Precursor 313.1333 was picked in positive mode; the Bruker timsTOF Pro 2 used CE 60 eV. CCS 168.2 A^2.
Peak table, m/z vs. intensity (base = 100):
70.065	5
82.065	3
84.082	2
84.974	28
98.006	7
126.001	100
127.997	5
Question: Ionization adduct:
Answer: [M+H]+
Question: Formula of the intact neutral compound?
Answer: C13H20N4O3S
Question: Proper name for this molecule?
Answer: 2-[methyl({[4-(3-methyl-1,2-thiazole-4-carbonyl)morpholin-2-yl]methyl})amino]acetamide
Question: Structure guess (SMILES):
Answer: Cc1nscc1C(=O)N1CCOC(CN(C)CC(N)=O)C1
